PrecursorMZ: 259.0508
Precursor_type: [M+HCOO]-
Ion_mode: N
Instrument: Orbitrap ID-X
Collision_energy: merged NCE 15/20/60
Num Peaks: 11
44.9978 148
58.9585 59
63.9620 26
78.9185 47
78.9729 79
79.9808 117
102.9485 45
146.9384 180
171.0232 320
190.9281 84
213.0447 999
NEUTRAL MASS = 214.0524
NEUTRAL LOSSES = CH2O2 (formic acid from the adduct) to 213.0447
FORMULA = C7H10N4O2S
CLASS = Benzenesulfonamides
GROUPS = aniline nitrogen; sulfonamide; guanidine; benzene ring
SMILES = NC(N)=NS(=O)(=O)c1ccc(N)cc1
NAME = sulfaguanidine
